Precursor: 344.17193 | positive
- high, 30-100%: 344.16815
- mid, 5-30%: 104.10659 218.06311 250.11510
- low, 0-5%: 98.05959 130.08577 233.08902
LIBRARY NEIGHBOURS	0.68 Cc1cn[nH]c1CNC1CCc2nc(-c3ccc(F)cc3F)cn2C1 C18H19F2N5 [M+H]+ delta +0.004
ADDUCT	[M+H]+
FORMULA	C17H21N5O3
INSTRUMENT	Orbitrap ID-X
COLLISION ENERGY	20% (normalized)
